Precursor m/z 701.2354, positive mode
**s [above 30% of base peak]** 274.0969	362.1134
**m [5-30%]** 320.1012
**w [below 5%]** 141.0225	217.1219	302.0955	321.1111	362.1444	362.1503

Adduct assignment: [2M+Na]+
Give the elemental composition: C15H18FN3O5
Elemental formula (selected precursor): C30H36F2N6NaO10+
In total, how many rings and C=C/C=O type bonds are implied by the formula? 8
Which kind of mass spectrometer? Bruker timsTOF Pro 2
CE: 60 eV
CCS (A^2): 246.5
